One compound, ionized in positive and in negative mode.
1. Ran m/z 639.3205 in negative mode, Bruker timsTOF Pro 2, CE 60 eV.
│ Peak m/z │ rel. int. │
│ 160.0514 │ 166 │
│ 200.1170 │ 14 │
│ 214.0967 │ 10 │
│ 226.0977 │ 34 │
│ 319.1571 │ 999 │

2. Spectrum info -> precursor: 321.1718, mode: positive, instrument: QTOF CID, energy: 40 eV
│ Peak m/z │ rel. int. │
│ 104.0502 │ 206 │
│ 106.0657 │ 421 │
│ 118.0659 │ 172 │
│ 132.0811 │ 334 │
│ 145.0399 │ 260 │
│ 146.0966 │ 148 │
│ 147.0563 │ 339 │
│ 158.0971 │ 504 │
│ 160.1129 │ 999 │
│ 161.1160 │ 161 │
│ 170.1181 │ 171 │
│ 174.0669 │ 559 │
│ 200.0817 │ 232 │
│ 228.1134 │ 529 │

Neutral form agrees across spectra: 320.1639 from 639.3205 as [2M-H]-; 320.1645 from 321.1718 as [M+H]+.
formula	C19H20N4O
fragments	from the [M+H]+ precursor, 228.1134 C13H14N3O+, 174.0669 C9H8N3O+, 160.1129 C11H14N+, 158.0971 C11H12N+, 106.0657 C7H8N+
smiles	O=c1[nH]c(NCC2CCN(c3ccccc3)C2)nc2ccccc12
